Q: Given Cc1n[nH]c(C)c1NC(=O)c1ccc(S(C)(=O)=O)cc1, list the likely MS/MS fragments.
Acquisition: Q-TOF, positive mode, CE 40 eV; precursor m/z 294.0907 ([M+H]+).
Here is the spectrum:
TALL (>30%) | 95.060 [C5H7N2+],121.029,183.011 [C8H7O3S+],215.106 [C12H13N3O+]
MEDIUM (5-30%) | 93.034,104.026 [C5H2N3+],110.071 [C5H8N3+],197.095 [C12H11N3+],276.080 [C13H14N3O2S+],294.090 [C13H16N3O3S+]
SHORT (<5%) | 120.021,185.008
Collision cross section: 181.7
